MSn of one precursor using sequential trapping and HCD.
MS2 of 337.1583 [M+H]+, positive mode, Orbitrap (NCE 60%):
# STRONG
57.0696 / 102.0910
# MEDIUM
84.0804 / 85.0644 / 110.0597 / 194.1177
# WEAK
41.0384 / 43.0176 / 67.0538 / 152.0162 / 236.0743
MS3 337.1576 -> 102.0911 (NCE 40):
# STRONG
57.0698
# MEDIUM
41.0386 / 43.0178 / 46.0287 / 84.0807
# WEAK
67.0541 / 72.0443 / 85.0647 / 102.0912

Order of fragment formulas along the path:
C17H25N2O3S+ -(C12H13NO2S)-> C5H12NO+
- Neutral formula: C17H24N2O3S
- Compound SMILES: CC(C)(C)C(=O)NC(=S)Nc1ccc(OCC2CCCO2)cc1
